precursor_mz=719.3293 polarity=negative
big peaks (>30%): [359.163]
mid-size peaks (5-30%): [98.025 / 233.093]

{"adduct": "[2M-H]-", "formula": "C19H24N2O5", "fragments": "359.163 C19H23N2O5-; 233.093 C12H13N2O3-; 98.025 C4H4NO2-", "name": "2-{1-[1-(4-methoxyphenyl)-5-oxopyrrolidine-3-amido]cyclopentyl}acetic acid", "smiles": "c1cc(N2CC(C(=O)NC3(CC(=O)O)CCCC3)CC2=O)ccc1OC", "instrument": "Bruker timsTOF Pro 2", "collision_energy": "40 eV", "ccs": "257.8"}
